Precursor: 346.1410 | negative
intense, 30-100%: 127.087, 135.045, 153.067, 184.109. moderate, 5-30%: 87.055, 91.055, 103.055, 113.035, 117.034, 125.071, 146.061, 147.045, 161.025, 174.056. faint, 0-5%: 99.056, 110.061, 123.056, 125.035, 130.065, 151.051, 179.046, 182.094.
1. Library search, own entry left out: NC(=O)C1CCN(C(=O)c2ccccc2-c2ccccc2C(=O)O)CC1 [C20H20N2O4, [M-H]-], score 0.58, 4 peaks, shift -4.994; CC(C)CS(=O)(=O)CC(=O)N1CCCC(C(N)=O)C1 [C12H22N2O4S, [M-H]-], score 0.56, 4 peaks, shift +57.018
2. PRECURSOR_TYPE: [M-H]-
3. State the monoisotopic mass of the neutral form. 347.1481
4. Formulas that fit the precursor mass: C17H21N3O5 (+0.4 ppm), C12H22ClN7O3 (+2.9 ppm), C10H18FN9O4 (+4.9 ppm); 62 CHNOPSFCl formulas within 10 ppm
5. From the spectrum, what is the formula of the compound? C17H21N3O5
6. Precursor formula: C17H20N3O5-
7. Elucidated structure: c1ccc(CC(=O)NCC(=O)N2CCCC2C(=O)NC)cc1C(=O)O
8. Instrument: Bruker timsTOF Pro 2
9. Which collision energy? 40 eV
10. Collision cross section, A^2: 177.9
